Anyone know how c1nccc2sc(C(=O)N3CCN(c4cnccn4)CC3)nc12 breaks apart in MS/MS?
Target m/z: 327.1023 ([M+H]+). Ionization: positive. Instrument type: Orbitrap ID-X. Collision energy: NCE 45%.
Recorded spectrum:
149.0823,100 C7H9N4+ | 191.0928,74 C9H11N4O+ | 181.0069,65 | 137.0169,64 C6H5N2S+ | 148.0870,63 C8H10N3+ | 122.0713,47 C6H8N3+ | 206.0385,39 C9H8N3OS+ | 166.0977,19
